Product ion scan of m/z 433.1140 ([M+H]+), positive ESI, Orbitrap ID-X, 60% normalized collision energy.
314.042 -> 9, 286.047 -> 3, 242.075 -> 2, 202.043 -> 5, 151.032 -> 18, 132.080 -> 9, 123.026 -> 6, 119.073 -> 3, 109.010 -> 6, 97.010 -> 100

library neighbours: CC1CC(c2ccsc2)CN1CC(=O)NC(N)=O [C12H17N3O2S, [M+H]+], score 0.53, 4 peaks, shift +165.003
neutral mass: 432.1079
candidate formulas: C14H17F5N4O6 (-0.2 ppm), C28H14F2N2O (-1.6 ppm), C23H20N4OS2 (-2.6 ppm), C12H26Cl2N8OS2 (+4.4 ppm), C10H19ClF6N8S (+4.9 ppm); 141 CHNOPSFCl formulas within 5 ppm
formula: C23H20N4OS2
fragments: 314.042 C15H12N3OS2+, 286.047 C14H12N3S2+, 202.043 C10H8N3S+, 132.080 C9H10N+, 119.073 C8H9N+, 97.010 C5H5S+
smiles: O=C(CSc1nnc(Cc2cccs2)n1-c1ccccc1)N1CCc2ccccc21
